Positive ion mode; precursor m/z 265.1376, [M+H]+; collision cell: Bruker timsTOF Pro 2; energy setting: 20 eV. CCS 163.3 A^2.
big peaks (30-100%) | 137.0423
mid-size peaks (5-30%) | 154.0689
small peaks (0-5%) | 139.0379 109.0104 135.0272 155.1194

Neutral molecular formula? C14H20N2OS
Identify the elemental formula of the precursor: C14H21N2OS+
Major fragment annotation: 154.0689 C8H12NS+; 137.0423 C8H9S+; 135.0272 C8H7S+; 109.0104 C6H5S+
What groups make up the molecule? urea, thioether, benzene ring
Deduced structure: O=C(NCCSc1ccccc1)NC1CCCC1
